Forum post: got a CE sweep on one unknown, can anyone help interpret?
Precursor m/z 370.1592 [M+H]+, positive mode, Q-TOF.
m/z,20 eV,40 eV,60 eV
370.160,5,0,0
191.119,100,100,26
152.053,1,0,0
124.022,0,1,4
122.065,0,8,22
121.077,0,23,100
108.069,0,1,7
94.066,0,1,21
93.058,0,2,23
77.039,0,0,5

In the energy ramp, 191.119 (C11H15N2O+) starts as the base peak and 121.077 (C7H9N2+) ends as it.
Question: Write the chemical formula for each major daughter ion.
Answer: 191.119 C11H15N2O+; 121.077 C7H9N2+; 94.066 C6H8N+; 93.058 C6H7N+
Question: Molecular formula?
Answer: C20H23N3O2S
Question: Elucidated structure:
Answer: CC(C)C(=O)Nc1ccc(NCC(=O)N2CCSc3ccccc32)cc1
